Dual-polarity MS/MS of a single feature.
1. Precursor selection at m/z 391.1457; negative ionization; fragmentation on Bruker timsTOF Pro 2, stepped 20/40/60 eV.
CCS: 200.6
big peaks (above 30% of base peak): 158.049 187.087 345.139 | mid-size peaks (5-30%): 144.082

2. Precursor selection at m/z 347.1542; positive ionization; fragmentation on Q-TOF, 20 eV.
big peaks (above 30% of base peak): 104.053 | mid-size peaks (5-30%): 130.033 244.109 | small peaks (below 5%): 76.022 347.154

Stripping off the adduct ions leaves 346.1475 from 391.1457 as [M+HCOO]-; 346.1469 from 347.1542 as [M+H]+.
Elemental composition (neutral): C17H22N4O2S
Label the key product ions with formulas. from the [M+H]+ precursor, 244.109 C13H14N3O2+; 130.033 C5H8NOS+; 104.053 C4H10NS+; 76.022 C2H6NS+
Predicted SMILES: CCc1noc(-c2ccc(CCNC(=O)N3CCSCC3)cc2)n1
So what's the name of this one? N-{2-[4-(3-ethyl-1,2,4-oxadiazol-5-yl)phenyl]ethyl}thiomorpholine-4-carboxamide
